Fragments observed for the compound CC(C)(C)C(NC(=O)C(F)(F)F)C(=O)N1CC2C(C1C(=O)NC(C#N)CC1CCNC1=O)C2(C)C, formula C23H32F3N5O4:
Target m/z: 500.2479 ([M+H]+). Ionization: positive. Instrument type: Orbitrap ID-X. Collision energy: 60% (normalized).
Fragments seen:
|peak|Mass|RelativeIntensity|Ion|
|---:|---:|---:|---:|
|1|58.065|32|C3H8N+|
|2|68.049|999|C4H6N+|
|3|69.070|139|C5H9+|
|4|81.070|38|C6H9+|
|5|95.073|22||
|6|100.112|36|C6H14N+|
|7|109.064|23|C7H9O+|
|8|110.060|23|C6H8NO+|
|9|110.096|727|C7H12N+|
|10|114.016|28|C2H3F3NO+|
|11|182.078|45|C7H11F3NO+|
